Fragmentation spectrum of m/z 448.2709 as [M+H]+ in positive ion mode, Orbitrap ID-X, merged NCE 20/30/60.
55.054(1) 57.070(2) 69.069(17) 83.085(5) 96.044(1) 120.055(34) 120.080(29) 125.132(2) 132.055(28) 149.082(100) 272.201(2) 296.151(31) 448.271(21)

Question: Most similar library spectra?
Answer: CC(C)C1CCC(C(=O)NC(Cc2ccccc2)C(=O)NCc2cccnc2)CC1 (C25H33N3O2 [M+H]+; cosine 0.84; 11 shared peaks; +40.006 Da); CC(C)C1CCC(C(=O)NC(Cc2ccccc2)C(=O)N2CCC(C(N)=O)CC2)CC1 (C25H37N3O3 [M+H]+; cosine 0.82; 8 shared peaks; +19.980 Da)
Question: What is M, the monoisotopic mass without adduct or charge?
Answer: 447.2634
Question: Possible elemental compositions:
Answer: C26H33N5O2 (+0.4 ppm), C21H33F4N5O (+3.4 ppm), C15H35F2N7O6 (+4.3 ppm); 38 CHNOPSFCl formulas within 5 ppm
Question: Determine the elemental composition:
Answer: C26H33N5O2
Question: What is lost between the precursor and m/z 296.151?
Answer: C10H16O
Question: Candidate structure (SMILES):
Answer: CC(C)C1CCC(C(=O)NC(Cc2ccccc2)C(=O)NCc2nnc3ccccn23)CC1
